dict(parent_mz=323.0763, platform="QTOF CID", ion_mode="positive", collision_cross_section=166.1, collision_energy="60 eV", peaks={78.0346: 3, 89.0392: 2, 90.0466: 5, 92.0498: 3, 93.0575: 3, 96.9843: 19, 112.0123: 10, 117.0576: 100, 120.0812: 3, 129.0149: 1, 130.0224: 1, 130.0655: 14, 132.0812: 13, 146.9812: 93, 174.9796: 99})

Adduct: [M+H]+
Neutral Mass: 322.0684
Formula: C16H13ClF2N2O
Smiles: c1(C(=O)N2CCCC2c2ccccn2)cc(F)c(F)cc1Cl
